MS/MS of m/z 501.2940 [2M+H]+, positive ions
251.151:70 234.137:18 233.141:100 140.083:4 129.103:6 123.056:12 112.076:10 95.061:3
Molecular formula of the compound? C12H18N4O2. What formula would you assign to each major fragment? 251.151 C12H19N4O2+, 233.141 C12H17N4O+, 123.056 C6H7N2O+. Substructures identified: amide, lactam, pyrazole. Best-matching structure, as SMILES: Cc1cc(CC(=O)NC2CCC(=O)NC2C)n[nH]1. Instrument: Bruker timsTOF Pro 2. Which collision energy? 40 eV. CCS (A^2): 209.5.
